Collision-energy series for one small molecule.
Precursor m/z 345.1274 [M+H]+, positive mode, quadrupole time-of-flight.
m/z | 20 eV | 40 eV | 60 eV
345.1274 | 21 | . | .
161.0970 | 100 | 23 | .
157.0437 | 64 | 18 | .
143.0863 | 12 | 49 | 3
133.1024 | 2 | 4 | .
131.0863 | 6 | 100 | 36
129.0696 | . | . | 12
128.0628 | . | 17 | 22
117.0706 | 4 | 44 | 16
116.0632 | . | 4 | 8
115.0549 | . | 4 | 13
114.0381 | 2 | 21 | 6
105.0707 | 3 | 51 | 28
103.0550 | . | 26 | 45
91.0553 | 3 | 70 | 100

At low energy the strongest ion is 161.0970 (C11H13O+), but at high energy 91.0553 (C7H7+) outgrows it.
1. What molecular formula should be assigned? C18H20N2O3S
2. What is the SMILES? Cc1sc(C(N)=O)cc1NC(=O)C1(c2ccccc2)CCOCC1
